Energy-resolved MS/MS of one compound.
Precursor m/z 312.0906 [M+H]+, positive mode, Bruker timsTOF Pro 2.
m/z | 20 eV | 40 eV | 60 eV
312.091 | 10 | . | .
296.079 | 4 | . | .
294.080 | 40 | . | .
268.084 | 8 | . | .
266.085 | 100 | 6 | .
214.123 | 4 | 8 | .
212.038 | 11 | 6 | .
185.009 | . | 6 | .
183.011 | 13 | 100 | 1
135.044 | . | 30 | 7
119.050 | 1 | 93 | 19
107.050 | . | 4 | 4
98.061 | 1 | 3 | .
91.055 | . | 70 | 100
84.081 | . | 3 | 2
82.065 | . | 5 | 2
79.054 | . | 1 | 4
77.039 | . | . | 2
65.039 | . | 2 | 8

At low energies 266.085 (C13H16NO3S+) dominates the spectrum; 91.055 (C7H7+) does so at high energies.
Main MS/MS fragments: 294.080 C14H16NO4S+, 266.085 C13H16NO3S+, 212.038 C9H10NO3S+, 183.011 C8H7O3S+, 119.050 C8H7O+, 91.055 C7H7+
Determine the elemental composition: C14H17NO5S
Structure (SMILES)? c12c(cccc1S(=O)(=O)N1CCCC(C(=O)O)C1)CCO2
